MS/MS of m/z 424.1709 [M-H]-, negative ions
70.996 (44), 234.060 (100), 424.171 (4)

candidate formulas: C16H32F4NO3PS (+1.2 ppm), C23H27N3O3S (+2.0 ppm), C11H27F3N7O5P (+4.3 ppm); 136 CHNOPSFCl formulas within 10 ppm
formula: C23H27N3O3S
fragments: 234.060 C12H12NO2S-
smiles: COc1ccc(-c2nc(C)c(C(=O)NCc3ccc(CN(C)C)cc3)s2)cc1OC
name: 2-(3,4-dimethoxyphenyl)-N-({4-[(dimethylamino)methyl]phenyl}methyl)-4-methyl-1,3-thiazole-5-carboxamide
instrument: Bruker timsTOF Pro 2
collision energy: stepped 20/40/60 eV
ccs: 224.5
